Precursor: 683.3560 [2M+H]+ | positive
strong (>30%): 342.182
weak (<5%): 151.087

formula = C19H23N3O3
fragments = 342.182 C19H24N3O3+
smiles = CCn1nc(C)c(C(=O)N2CCC(C(=O)O)(c3ccccc3)C2)c1C
name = 1-(1-ethyl-3,5-dimethyl-1H-pyrazole-4-carbonyl)-3-phenylpyrrolidine-3-carboxylic acid
instrument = Bruker timsTOF Pro 2
collision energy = 20 eV
ccs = 266.1
